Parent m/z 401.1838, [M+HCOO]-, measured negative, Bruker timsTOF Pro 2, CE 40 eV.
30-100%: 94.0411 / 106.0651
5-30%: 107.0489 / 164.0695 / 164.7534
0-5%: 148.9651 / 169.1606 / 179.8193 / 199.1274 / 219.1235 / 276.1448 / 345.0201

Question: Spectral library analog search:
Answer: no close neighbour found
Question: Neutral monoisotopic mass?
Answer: 356.1848
Question: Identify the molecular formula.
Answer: C19H24N4O3
Question: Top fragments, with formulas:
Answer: 107.0489 C7H7O-; 106.0651 C7H8N-; 94.0411 C4H4N3-
Question: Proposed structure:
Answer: COC1CC(CNC(=O)COc2ccccc2C)N(c2ccncn2)C1
